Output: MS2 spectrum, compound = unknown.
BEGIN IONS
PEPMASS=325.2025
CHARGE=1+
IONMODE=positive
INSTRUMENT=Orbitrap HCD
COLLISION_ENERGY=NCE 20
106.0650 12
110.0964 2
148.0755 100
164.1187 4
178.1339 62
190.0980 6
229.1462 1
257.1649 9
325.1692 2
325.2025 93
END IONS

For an [M+H]+ ion, the uncharged species has mass 325.2025 - 1.0073 = 324.1952 Da.
Within 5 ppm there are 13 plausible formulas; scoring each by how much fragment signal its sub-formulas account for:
C19H24N4O +0.7 ppm, 100%
C16H25FN4O2 -2.9 ppm, 96%
C17H29N2O2P -4.4 ppm, 59%
C18H29ClN2O -5.0 ppm, 59%
C19H24N4O was retained as the molecular formula: +0.7 ppm, RDBE 10, best fragment agreement.
Working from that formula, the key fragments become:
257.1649 C16H21N2O+, loss of C3H4N2
178.1339 C10H16N3+, loss of C9H9NO
164.1187 C9H14N3+, loss of C10H11NO
148.0755 C9H10NO+, loss of C10H15N3
106.0650 C7H8N+, loss of C12H17N3O
Fragment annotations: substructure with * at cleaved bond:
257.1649 *C1CC2CCC(C1)N2Cc1ccc(NC(C)=O)cc1
178.1339 *N1C2CCC1CC(n1cccn1)C2
148.0755 *Cc1ccc(NC(C)=O)cc1
106.0650 *Cc1ccc(N*)cc1
Formula C19H24N4O - structure CC(=O)Nc1ccc(CN2C3CCC2CC(n2cccn2)C3)cc1.
